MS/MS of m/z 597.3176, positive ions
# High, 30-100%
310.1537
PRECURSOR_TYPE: [2M+Na]+. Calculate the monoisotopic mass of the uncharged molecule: 287.1634. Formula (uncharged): C16H21N3O2. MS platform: Bruker timsTOF Pro 2. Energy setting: 20/40/60 eV combined. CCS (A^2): 249.8.
